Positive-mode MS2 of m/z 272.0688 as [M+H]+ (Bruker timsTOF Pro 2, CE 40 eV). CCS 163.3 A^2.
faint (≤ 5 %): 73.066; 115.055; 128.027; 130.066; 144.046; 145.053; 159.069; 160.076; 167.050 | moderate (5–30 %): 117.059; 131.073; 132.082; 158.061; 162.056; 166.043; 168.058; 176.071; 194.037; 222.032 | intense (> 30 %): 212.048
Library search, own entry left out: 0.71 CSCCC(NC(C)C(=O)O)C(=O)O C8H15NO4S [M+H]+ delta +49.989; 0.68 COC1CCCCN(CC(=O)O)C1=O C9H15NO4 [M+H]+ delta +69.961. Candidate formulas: C12H14ClNO4 (+1.4 ppm), C9H15ClFNO5 (-2.8 ppm), C11H11F2N3OS (+9.0 ppm); 30 CHNOPSFCl formulas within 10 ppm. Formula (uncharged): C12H14ClNO4. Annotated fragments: 222.032 C11H9ClNO2+; 212.048 C10H11ClNO2+; 194.037 C10H9ClNO+; 176.071 C10H10NO2+; 168.058 C9H11ClN+; 166.043 C9H9ClN+; 158.061 C10H8NO+; 73.066 C4H9O+. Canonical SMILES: COC(C)(C)C(=O)Nc1ccc(Cl)c(C(=O)O)c1.
